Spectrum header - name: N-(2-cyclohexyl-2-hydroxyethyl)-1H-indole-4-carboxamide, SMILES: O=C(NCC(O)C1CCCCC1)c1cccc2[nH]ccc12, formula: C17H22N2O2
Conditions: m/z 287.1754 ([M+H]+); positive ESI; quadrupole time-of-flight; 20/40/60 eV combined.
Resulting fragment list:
Large (30-100%) at m/z 116.050 [C8H6N+] / 144.045 [C9H6NO+].
Medium (5-30%) at m/z 89.039.
Small (0-5%) at m/z 126.128 [C8H16N+] / 269.165 [C17H21N2O+] / 287.177 [C17H23N2O2+].
